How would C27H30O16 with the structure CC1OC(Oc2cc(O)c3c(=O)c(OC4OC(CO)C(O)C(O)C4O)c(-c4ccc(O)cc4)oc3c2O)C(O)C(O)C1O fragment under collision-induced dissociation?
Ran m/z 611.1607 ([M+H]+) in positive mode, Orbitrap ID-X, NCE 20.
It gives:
m/z;norm. int. [%];Annotation
85.028;4;C4H5O2+
303.050;100;C15H11O7+
449.107;9;C21H21O11+
